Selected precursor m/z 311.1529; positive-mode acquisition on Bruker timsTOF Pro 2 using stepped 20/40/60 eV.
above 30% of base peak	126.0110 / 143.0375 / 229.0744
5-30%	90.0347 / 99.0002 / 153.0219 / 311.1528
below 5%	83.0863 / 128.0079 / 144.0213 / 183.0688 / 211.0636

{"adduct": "[M+H]+", "neutral_mass": "310.1448", "fragments": "229.0744 C10H14ClN2O2+, 211.0636 C10H12ClN2O+, 183.0688 C9H12ClN2+, 153.0219 C7H6ClN2+, 143.0375 C6H8ClN2+, 126.0110 C6H5ClN+, 90.0347 C6H4N+, 83.0863 C6H11+", "formula": "C16H23ClN2O2", "smiles": "CCC(OC1CCCCC1)C(=O)NCc1ccc(Cl)cn1"}
